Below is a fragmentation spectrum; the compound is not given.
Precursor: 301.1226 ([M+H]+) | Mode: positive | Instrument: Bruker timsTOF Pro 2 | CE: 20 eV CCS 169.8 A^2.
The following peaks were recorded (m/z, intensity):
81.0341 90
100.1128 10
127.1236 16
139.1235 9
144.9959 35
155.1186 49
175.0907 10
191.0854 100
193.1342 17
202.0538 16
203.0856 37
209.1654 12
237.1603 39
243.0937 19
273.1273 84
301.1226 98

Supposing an [M+H]+ ion, M works out to 301.1226 - 1.0073 = 300.1153 Da.
Even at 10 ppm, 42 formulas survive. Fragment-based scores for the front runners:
C11H14F2N6O2 +2.3 ppm, 79%
C13H20N2O4S +3.2 ppm, 100%
C8H21ClN6O2S +6.0 ppm, 81%
With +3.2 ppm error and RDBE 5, C13H20N2O4S fits the fragments better than the alternatives.
Here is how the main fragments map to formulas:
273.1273 C12H21N2O3S+, loss of carbon monoxide (CO)
243.0937 C11H17NO3S+, loss of C2H4NO
203.0856 C8H15N2O2S+, loss of C5H6O2
191.0854 C7H15N2O2S+, loss of C6H6O2
155.1186 C8H15N2O+, loss of C5H6O3S
144.9959 C5H5O3S+, loss of C8H16N2O
81.0341 C5H5O+, loss of C8H16N2O3S
Fragment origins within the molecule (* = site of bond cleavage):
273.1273 *CN(CCN(*)CC(C)C)S(=O)(=O)c1ccc(C)o1
155.1186 *N1CCN(CC(C)C)C(=O)C1
144.9959 *S(=O)(=O)c1ccc(C)o1
81.0341 *c1ccc(C)o1
Identification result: 4-[(5-methylfuran-2-yl)sulfonyl]-1-(2-methylpropyl)piperazin-2-one (C13H20N2O4S) with SMILES Cc1ccc(S(=O)(=O)N2CCN(CC(C)C)C(=O)C2)o1.
